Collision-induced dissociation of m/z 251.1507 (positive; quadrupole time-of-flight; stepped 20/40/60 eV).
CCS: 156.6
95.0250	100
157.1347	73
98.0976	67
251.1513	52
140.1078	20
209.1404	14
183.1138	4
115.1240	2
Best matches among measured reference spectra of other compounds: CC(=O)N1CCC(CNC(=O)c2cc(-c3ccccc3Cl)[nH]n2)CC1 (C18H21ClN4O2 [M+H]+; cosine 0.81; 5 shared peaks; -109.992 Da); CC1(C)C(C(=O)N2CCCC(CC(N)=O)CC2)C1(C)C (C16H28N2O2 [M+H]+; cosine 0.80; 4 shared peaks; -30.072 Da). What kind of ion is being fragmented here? [M+H]+. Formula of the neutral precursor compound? C12H18N4O2. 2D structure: CC(=O)N1CCC(CNC(=O)c2cn[nH]c2)CC1.
